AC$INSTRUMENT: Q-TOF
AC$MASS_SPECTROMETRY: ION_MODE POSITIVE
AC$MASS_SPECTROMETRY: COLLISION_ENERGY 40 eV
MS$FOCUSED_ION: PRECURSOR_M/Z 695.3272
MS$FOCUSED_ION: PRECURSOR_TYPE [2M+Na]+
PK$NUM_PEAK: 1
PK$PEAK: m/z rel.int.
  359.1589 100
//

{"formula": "C18H20N6O", "smiles": "O=C(c1n[nH]c2ccccc12)N1CCC(c2nnc3n2CCC3)CC1", "name": "3-(4-{5H,6H,7H-pyrrolo[2,1-c][1,2,4]triazol-3-yl}piperidine-1-carbonyl)-1H-indazole"}
